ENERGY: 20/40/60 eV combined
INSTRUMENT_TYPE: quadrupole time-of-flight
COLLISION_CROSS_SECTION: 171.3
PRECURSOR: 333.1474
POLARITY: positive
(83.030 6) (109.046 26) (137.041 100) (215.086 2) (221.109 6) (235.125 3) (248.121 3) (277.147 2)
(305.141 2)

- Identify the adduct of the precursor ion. [M+H]+
- Formula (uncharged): C15H17FN6O2
- So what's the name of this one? 1-[4-(2-fluoro-3-methylbenzoyl)piperazin-1-yl]-2-(1H-1,2,3,4-tetrazol-1-yl)ethan-1-one
- Suggested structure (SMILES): Cc1cccc(C(=O)N2CCN(C(=O)Cn3cnnn3)CC2)c1F
